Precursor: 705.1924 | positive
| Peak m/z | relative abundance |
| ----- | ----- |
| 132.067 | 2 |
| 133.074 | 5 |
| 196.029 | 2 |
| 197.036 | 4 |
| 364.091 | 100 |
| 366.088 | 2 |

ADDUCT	[2M+Na]+
FORMULA	C15H17F2N3O2S
GROUPS	aniline nitrogen; sulfonamide; benzene ring; imidazole; aryl fluoride
SMILES	CC(C)n1cnc(S(=O)(=O)N2CCCc3cc(F)cc(F)c32)c1
INSTRUMENT	Bruker timsTOF Pro 2
COLLISION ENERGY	40 eV
CCS	252.0
